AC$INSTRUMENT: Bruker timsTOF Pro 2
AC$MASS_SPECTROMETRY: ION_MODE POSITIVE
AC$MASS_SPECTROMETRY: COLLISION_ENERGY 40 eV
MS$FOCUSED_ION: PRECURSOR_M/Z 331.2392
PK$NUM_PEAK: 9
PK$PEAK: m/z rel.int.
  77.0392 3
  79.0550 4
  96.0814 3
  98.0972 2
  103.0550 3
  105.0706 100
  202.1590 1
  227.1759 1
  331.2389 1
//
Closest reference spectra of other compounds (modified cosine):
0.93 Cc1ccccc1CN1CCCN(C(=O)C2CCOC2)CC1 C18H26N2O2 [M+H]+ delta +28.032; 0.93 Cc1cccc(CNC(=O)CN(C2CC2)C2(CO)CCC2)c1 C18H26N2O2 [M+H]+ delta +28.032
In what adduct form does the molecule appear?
[M+H]+
Identify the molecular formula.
C20H30N2O2
Assign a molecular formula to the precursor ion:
C20H31N2O2+
Candidate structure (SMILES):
Cc1ccc(CN2CCC(CNC(=O)C3CCCOC3)CC2)cc1
